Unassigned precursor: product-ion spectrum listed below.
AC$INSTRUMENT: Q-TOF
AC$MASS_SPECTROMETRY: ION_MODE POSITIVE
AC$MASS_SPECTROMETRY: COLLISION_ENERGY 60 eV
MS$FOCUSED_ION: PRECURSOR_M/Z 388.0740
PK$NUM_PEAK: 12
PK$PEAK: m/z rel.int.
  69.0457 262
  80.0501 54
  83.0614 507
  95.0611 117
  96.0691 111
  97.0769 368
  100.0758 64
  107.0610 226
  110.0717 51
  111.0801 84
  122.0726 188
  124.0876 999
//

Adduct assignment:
[M+H]+
Give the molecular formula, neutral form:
C15H18ClN3O5S
Please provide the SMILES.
COCCn1nc(C)c(NS(=O)(=O)c2ccc(C(=O)O)c(Cl)c2)c1C
